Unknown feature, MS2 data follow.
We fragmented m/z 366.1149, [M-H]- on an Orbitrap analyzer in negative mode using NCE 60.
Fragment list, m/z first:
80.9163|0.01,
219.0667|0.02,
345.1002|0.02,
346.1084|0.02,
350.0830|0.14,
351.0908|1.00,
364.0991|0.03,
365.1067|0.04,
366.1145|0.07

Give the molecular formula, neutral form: C22H14FN5
Compound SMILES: Cc1[nH]c2ccc(F)cc2c1-c1nc2c3cccnc3c3ncccc3c2[nH]1
